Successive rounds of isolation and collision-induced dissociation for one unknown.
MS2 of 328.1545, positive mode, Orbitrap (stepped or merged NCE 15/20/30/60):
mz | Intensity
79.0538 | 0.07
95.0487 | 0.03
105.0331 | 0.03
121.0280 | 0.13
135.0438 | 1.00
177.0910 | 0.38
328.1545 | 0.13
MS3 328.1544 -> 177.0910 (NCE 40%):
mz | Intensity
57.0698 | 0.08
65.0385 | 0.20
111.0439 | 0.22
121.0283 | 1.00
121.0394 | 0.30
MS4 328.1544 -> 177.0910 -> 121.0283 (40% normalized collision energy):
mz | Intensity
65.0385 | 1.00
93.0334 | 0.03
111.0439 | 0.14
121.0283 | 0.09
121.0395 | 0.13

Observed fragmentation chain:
C19H22NO4+ -(C8H9NO2)-> C11H13O2+ -(C4H8)-> C7H5O2+
Which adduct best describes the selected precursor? [M+H]+. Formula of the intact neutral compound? C19H21NO4. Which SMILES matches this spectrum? CCCCOc1ccc(C(=O)NCc2ccc3c(c2)OCO3)cc1.
